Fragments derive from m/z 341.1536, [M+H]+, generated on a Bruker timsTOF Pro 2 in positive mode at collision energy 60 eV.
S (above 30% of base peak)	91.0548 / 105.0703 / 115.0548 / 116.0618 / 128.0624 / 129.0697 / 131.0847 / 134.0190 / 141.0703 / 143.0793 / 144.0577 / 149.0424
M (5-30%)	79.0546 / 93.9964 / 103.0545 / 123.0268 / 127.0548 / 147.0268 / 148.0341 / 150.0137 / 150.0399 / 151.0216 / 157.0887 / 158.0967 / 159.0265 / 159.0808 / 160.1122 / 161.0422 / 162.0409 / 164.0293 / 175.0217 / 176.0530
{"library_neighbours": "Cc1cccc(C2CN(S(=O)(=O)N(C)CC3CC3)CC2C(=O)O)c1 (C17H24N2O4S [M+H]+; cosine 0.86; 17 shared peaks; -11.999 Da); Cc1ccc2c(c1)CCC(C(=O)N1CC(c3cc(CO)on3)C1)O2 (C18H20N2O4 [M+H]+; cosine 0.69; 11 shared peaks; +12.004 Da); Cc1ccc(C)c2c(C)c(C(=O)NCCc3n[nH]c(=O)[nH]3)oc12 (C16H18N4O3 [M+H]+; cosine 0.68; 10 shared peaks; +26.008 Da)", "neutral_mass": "340.1457", "formula": "C16H24N2O4S", "fragments": "131.0847 C10H11+, 129.0697 C10H9+, 128.0624 C10H8+, 115.0548 C9H7+, 91.0548 C7H7+", "diagnostic_ions": "91.0548 = benzyl/tropylium", "groups": "carboxylic acid, sulfonamide, benzene ring, pyrrolidine", "smiles": "Cc1ccc(C2CN(S(=O)(=O)N(C)C(C)C)CC2C(=O)O)cc1"}
